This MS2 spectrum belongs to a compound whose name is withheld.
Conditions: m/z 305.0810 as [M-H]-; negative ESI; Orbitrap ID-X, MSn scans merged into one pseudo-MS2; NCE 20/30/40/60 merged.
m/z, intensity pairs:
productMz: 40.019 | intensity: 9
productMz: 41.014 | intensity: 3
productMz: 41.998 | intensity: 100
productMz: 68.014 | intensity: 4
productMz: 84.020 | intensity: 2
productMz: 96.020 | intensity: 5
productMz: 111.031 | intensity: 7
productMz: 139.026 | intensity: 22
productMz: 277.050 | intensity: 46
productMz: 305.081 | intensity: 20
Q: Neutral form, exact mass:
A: 306.0884
Q: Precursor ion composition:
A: C14H14ClN4O2-
Q: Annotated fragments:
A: 277.050 C12H10ClN4O2-; 139.026 C4H3N4O2-; 111.031 C3H3N4O-; 41.998 CNO-; 40.019 C2H2N-
Q: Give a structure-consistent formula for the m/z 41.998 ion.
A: CNO-
Q: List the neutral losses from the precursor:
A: C2H4 (ethylene) to 277.050
Q: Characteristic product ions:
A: 41.998 = cyanate
Q: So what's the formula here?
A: C14H15ClN4O2
Q: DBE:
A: 9
Q: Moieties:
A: amide; benzene ring; aryl chloride
Q: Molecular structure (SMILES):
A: O=C(NCc1n[nH]c(=O)[nH]1)C1(c2cccc(Cl)c2)CCC1
